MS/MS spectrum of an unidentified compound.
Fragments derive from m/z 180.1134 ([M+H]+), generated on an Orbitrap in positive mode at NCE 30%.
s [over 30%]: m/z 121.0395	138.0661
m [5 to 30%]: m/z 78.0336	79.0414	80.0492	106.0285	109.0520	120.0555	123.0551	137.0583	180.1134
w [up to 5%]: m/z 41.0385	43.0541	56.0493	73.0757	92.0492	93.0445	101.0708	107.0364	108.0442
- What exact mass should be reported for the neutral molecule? 179.1059
- Determine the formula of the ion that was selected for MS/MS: C9H14N3O+
- Note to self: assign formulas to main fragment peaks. 138.0661 C6H8N3O+, 137.0583 C6H7N3O+, 121.0395 C6H5N2O+, 120.0555 C6H6N3+, 80.0492 C5H6N+
- What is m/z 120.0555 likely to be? C6H6N3+
- Which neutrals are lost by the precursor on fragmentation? C3H6 (propene) to 138.0661
- What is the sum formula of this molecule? C9H13N3O
- How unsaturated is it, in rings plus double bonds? 5
- Superclass/class: Pyridinecarboxylic acids and derivatives
- Which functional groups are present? amide; pyridine
- Known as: iproniazid
- Canonical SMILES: CC(C)NNC(=O)c1ccncc1
